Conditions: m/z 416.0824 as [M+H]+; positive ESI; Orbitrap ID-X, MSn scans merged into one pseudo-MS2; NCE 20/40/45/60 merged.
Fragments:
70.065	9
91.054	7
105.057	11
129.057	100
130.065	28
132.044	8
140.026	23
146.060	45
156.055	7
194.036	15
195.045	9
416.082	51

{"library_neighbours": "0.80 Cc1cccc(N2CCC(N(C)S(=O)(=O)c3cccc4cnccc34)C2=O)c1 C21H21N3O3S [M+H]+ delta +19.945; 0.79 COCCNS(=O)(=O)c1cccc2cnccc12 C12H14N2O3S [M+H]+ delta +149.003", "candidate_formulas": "C8H18ClF4N9S2 (0.0 ppm), C20H18ClN3O3S (-1.5 ppm), C17H12F2N7O2P (-1.7 ppm), C23H11F2N3O3 (-4.2 ppm), C17H19ClFN3O4S (-4.2 ppm); 116 CHNOPSFCl formulas within 5 ppm", "formula": "C20H18ClN3O3S", "fragments": "194.036 C10H9ClNO+, 146.060 C9H8NO+, 140.026 C7H7ClN+, 130.065 C9H8N+, 129.057 C9H7N+", "diagnostic_ions": "70.065 = pyrrolinium (proline/pyrrolidine immonium)", "smiles": "CN(C1CCN(c2ccccc2Cl)C1=O)S(=O)(=O)c1cccc2cnccc12"}
